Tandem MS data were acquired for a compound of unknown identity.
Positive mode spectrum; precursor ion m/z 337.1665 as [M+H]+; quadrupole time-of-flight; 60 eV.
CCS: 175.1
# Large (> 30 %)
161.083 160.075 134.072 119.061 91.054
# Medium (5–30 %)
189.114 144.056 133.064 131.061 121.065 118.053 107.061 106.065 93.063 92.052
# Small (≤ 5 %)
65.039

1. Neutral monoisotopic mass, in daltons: 336.1586
2. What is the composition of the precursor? C19H21N4O2+
3. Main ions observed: 161.083 C8H9N4+, 92.052 C6H6N+, 91.054 C7H7+
4. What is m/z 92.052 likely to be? C6H6N+
5. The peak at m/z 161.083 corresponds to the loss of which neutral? C11H12O2
6. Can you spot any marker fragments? 91.054 = benzyl/tropylium
7. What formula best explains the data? C19H20N4O2
8. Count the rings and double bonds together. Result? 12
9. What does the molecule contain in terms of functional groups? amide, methoxy, benzene ring
10. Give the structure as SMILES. CCn1cnnc1-c1ccccc1NC(=O)Cc1ccccc1OC
